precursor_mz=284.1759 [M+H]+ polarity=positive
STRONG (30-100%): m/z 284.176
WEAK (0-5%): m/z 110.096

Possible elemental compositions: C9H23ClFN7 (-0.4 ppm), C17H21N3O (+0.6 ppm), C7H19F2N9O (+2.0 ppm), C9H25N5O3S (+2.9 ppm), C14H22FN3O2 (-3.5 ppm). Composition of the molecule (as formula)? C17H21N3O. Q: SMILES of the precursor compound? O=C(Cc1c[nH]c2ccccc12)NC1CN2CCC1CC2. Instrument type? Orbitrap ID-X. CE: NCE 20%.
